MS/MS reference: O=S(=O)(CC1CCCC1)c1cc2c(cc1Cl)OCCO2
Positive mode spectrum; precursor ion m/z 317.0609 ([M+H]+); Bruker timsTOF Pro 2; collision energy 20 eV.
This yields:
m/z 317.061 : 27 "C14H18ClO4S+", 234.983 : 999 "C8H8ClO4S+", 216.973 : 389 "C8H6ClO3S+", 170.014 : 107 "C8H7ClO2+", 83.086 : 22 "C6H11+"
